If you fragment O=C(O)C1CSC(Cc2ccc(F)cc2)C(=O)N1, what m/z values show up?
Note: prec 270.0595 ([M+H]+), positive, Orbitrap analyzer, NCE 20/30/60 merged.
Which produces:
270.059 207 C12H13FNO3S+
242.064 619 C11H13FNO2S+
225.038 40 C11H10FO2S+
196.059 105 C10H11FNS+
161.014 42 C5H7NO3S+
153.017 999 C8H6FS+
138.071 327 C8H9FN+
137.063 34
118.065 119 C8H8N+
109.045 729 C7H6F+
105.000 33 C3H5O2S+
91.054 72 C7H7+
86.990 34 C3H3OS+
76.021 37 C2H6NS+
73.028 45 C3H5O2+
58.995 172 C2H3S+
